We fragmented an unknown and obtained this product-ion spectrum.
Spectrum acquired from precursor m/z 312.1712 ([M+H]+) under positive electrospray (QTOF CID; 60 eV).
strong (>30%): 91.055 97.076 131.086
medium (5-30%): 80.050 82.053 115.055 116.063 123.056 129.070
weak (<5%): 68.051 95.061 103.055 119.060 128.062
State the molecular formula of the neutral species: C18H21N3O2
Substructure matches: amide; benzene ring
Annotation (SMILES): Cn1cc(NC(=O)CC2CCCc3ccccc32)cc1C(N)=O
